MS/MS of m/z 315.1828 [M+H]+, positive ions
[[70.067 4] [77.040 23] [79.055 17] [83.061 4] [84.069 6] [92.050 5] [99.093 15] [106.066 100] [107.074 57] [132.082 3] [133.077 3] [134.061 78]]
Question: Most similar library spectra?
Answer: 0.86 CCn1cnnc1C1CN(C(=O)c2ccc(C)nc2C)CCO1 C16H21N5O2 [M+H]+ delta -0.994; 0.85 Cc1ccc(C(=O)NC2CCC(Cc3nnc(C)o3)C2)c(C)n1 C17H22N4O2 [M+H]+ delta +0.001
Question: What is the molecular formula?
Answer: C17H22N4O2
Question: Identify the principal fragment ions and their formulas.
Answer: 134.061 C8H8NO+; 107.074 C7H9N+; 106.066 C7H8N+; 99.093 C5H11N2+; 92.050 C6H6N+; 84.069 C4H8N2+; 83.061 C4H7N2+; 77.040 C6H5+
Question: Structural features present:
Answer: amide; tertiary amine; pyridine; piperazine
Question: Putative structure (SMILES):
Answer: Cc1ccc(CC(=O)N2CCN(Cc3cc(C)on3)CC2)cn1
Question: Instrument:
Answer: Bruker timsTOF Pro 2
Question: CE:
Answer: 60 eV
Question: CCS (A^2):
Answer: 170.9
